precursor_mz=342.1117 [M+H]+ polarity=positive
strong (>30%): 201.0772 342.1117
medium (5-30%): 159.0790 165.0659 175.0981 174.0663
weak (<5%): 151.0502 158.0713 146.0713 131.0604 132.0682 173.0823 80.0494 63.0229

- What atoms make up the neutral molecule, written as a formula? C17H16ClN5O
- Proposed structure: O=C(NCc1cccc(Cl)c1)NCc1ccnc(-n2ccnc2)c1
- MS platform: Orbitrap ID-X
- Which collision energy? stepped or merged NCE 20/45/60
